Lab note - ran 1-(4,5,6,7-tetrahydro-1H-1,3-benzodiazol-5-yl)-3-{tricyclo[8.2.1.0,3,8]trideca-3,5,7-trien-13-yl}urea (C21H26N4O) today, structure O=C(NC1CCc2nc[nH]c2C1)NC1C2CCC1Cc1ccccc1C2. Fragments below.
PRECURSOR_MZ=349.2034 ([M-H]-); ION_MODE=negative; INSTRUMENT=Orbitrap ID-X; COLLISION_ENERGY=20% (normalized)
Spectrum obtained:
119.0609: 34.4 (C7H7N2-)
136.0875: 5.2 (C7H10N3-)
188.0825: 5.5 (C10H10N3O-)
229.1340: 23.7 (C14H17N2O-)
349.2031: 100.0 (C21H25N4O-)
